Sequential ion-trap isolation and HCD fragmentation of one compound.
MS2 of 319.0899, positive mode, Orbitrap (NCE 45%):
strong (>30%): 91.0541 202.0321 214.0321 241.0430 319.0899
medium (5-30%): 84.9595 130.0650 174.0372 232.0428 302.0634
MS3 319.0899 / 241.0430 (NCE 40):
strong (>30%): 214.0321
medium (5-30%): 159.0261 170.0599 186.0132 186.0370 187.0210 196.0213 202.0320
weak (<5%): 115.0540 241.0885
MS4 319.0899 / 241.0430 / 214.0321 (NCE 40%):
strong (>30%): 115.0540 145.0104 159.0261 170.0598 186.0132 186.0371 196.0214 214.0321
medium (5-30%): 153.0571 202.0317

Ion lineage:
C19H15N2OS+, minus C6H6 gives C13H9N2OS+, minus CHN gives C12H8NOS+
Adduct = [M+H]+
Formula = C19H14N2OS
Smiles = O=c1[nH]c(Cc2ccccc2)nc2scc(-c3ccccc3)c12
